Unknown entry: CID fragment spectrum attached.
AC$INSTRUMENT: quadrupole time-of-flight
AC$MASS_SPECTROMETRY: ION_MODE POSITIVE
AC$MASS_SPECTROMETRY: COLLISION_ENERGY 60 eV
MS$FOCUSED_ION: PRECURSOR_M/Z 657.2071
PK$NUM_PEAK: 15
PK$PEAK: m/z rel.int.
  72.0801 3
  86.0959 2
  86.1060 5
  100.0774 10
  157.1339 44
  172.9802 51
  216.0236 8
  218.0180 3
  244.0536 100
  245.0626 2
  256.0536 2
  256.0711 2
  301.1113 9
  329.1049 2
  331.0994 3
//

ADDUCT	[2M+H]+
FORMULA	C15H18ClFN2O3
SMILES	CCC1C(=O)N(CC)CCN1C(=O)c1cc(F)c(O)c(Cl)c1
NAME	4-(3-chloro-5-fluoro-4-hydroxybenzoyl)-1,3-diethylpiperazin-2-one
